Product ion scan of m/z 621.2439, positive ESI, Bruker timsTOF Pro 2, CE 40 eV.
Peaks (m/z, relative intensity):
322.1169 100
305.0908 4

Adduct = [2M+Na]+
Formula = C16H17N3O3
Fragments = 322.1169 C16H17N3NaO3+, 305.0908 C16H14N2NaO3+
